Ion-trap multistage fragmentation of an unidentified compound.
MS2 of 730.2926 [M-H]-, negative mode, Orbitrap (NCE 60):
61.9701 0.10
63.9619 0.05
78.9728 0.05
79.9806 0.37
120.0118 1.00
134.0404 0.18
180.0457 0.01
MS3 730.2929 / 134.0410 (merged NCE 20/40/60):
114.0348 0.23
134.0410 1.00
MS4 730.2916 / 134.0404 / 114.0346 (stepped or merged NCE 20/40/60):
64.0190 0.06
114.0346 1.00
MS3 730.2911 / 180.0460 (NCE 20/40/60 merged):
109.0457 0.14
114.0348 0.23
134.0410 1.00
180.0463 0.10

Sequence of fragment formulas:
C35H45FN5O9S-, minus C27H40N4O9S gives C8H5FN-, minus FH gives C8H4N-
What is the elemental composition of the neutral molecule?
C35H46FN5O9S
Q: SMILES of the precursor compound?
CC(C)(C)OC(=O)NC1CCCCCC=CC2CC2(C(=O)NS(=O)(=O)C2CC2)NC(=O)C2CC(OC(=O)N3Cc4cccc(F)c4C3)CN2C1=O
State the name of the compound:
Danoprevir
